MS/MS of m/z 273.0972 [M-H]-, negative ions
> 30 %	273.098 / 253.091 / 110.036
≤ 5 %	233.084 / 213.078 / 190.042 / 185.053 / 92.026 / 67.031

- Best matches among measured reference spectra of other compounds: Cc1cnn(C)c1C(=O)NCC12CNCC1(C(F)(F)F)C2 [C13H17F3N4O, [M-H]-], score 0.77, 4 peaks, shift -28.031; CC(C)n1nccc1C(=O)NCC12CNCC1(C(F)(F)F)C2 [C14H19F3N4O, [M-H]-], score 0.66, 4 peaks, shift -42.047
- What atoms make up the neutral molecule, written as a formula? C11H13F3N4O
- Elemental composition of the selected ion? C11H12F3N4O-
- Assign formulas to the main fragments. 253.091 C11H11F2N4O-, 185.053 C8H7F2N2O-, 110.036 C4H4N3O-
- Which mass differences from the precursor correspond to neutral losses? FH (hydrogen fluoride) to 253.091
- Tentative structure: O=C(NCC12CNCC1(C(F)(F)F)C2)c1ccn[nH]1
- Instrument: Bruker timsTOF Pro 2
- Which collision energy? 20/40/60 eV combined
- Collision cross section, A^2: 159.5
